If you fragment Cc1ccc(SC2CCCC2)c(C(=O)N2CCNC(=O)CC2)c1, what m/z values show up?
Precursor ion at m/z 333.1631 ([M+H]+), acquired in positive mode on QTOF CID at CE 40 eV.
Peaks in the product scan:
123.0267:8 C7H7S+ / 149.0420:6 C9H9S+ / 151.0219:47 C8H7OS+ / 161.0424:6 C10H9S+ / 163.0582:18 C10H11S+ / 168.0943:25 / 171.0277:11 C11H7S+ / 175.0583:23 C11H11S+ / 186.0506:48 C12H10S+ / 199.0576:9 C13H11S+ / 201.0736:100 C13H13S+ / 203.0709:7
Ion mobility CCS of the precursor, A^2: 179.3
